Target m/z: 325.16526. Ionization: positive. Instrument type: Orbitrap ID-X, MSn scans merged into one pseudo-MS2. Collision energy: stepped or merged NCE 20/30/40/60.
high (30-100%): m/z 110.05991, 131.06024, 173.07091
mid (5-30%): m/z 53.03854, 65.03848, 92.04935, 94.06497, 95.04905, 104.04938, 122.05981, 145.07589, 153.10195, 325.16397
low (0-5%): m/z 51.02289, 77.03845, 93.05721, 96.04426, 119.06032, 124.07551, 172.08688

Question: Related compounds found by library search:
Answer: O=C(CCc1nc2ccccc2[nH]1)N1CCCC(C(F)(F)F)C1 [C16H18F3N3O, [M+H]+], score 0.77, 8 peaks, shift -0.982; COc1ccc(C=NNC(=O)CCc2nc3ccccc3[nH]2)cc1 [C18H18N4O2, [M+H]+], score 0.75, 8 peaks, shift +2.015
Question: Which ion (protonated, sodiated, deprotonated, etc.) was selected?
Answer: [M+H]+
Question: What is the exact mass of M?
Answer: 324.1586
Question: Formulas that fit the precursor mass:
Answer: C18H20N4O2 (-2.0 ppm), C11H20N10S (-4.1 ppm), C11H25FN6S2 (+4.2 ppm), C12H26Cl2N6 (-5.0 ppm); 19 CHNOPSFCl formulas within 5 ppm
Question: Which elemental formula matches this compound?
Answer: C18H20N4O2
Question: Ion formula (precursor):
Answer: C18H21N4O2+
Question: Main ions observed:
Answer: 173.07091 C10H9N2O+, 131.06024 C8H7N2+, 110.05991 C6H8NO+
Question: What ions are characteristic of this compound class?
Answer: 77.03845 = phenyl
Question: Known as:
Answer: 3-(1H-1,3-BENZODIAZOL-2-YL)-N-[(2-METHOXYPYRIDIN-3-YL)METHYL]-N-METHYLPROPANAMIDE
Question: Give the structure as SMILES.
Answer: n1c(CCC(=O)N(C)Cc2cccnc2OC)[nH]c2ccccc12
